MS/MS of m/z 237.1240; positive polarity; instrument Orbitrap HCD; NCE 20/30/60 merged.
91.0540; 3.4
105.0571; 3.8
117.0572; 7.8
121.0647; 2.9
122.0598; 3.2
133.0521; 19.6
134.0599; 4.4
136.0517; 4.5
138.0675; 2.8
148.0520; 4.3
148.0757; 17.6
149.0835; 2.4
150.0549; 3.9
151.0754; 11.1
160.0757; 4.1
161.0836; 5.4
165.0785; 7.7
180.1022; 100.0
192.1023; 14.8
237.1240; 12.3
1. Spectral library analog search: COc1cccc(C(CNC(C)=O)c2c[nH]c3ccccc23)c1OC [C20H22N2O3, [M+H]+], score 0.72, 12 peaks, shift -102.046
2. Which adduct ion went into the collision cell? [M+H-H2O]+
3. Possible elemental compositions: C12H24ClFS (+0.6 ppm), C12H18N2O4 (+2.5 ppm), C10H20F2N2OS (+3.3 ppm); 8 CHNOPSFCl formulas within 5 ppm
4. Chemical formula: C12H18N2O4
5. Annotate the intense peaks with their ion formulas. 180.1022 C10H14NO2+, 148.0757 C9H10NO+, 133.0521 C8H7NO+
6. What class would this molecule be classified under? Benzenoids > Benzene and substituted derivatives > Methoxybenzenes
7. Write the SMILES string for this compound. COc1ccc(OC)c(C(O)CNC(=O)CN)c1
8. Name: midodrine
